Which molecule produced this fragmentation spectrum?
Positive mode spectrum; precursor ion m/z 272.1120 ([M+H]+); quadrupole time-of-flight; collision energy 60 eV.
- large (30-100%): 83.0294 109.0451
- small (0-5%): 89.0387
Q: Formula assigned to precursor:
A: C13H19FNO2S+
Q: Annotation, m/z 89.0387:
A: C7H5+
Q: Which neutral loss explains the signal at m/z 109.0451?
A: C6H13NO2S
Q: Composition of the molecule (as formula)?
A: C13H18FNO2S
Q: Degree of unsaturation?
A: 5
Q: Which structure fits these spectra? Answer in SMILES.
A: CCN(Cc1ccccc1F)C1CCS(=O)(=O)C1
